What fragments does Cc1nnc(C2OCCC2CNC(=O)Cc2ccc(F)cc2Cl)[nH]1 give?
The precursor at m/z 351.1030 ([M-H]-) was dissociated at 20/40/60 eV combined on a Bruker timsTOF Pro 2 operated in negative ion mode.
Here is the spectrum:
[
[96.056, 6]
[122.073, 7]
[135.078, 2]
[151.099, 6]
[168.987, 2]
[181.109, 100]
[351.102, 46]
]
CCS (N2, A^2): 189.7
